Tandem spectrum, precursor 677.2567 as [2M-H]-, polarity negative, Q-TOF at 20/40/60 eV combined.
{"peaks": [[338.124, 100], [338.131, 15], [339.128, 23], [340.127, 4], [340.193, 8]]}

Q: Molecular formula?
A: C17H17N5O3
Q: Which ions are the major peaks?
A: 338.124 C17H16N5O3-
Q: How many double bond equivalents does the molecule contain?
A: 12
